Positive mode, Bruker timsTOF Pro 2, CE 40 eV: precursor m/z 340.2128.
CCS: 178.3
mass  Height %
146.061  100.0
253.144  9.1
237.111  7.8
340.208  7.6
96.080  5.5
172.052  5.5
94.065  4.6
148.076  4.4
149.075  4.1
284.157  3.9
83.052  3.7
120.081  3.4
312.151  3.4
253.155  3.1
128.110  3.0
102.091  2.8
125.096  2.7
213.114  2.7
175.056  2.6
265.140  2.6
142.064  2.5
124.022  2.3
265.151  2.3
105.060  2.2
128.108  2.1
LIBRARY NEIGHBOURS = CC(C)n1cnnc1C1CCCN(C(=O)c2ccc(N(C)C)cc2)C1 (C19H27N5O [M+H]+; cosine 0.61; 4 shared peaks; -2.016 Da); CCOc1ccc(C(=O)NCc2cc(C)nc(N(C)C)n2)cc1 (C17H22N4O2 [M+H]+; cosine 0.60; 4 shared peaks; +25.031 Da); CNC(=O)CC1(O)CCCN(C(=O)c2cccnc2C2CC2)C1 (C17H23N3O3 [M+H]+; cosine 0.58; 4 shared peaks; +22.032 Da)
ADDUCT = [M+H]+
CANDIDATE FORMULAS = C19H33NS2 (+0.2 ppm), C19H25N5O (-1.1 ppm), C13H30ClN5O3 (+5.3 ppm), C15H31ClFN3O2 (-9.9 ppm); 20 CHNOPSFCl formulas within 10 ppm
FORMULA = C19H25N5O
FRAGMENTS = 96.080 C6H10N+, 94.065 C6H8N+, 83.052 C5H7O+
SMILES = COCCN1CCC(Nc2nc(-c3cccnc3)nc3c2CCC3)C1
